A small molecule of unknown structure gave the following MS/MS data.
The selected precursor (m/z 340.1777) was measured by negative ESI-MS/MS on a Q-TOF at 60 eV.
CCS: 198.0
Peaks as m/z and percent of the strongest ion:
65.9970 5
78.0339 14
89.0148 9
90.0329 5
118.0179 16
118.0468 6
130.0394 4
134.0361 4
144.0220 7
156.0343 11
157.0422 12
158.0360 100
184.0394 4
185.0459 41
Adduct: [M-H]-
Neutral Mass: 341.1852
Precursor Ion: C18H22N5O2-
Fragments: 185.0459 C9H5N4O-, 157.0422 C9H5N2O-, 78.0339 C5H4N-
Formula: C18H23N5O2
Rdbe: 10
Groups: urea; pyridine; piperidine; pyrazole
Name: N-[6-(1H-pyrazol-1-yl)pyridin-3-yl]-9-oxa-2-azaspiro[5.5]undecane-2-carboxamide
Smiles: O=C(Nc1ccc(-n2cccn2)nc1)N1CCCC2(CCOCC2)C1
